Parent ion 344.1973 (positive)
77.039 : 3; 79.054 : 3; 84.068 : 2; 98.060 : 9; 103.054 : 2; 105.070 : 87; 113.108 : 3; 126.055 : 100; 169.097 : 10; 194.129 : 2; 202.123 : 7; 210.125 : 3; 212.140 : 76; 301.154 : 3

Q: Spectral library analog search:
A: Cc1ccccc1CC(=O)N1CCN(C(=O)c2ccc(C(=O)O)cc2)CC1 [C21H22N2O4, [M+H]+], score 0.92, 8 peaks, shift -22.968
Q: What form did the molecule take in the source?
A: [M+H]+
Q: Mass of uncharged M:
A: 343.1896
Q: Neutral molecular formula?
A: C19H25N3O3
Q: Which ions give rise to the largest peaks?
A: 212.140 C10H18N3O2+; 126.055 C6H8NO2+; 105.070 C8H9+
Q: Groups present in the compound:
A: amide, imide, tertiary amine, benzene ring, piperazine
Q: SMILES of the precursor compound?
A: C(=O)(Cc1ccccc1C)N1CCN(CCN2C(=O)CCC2=O)CC1
Q: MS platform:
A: Bruker timsTOF Pro 2
Q: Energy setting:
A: 40 eV
Q: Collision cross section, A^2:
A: 184.1
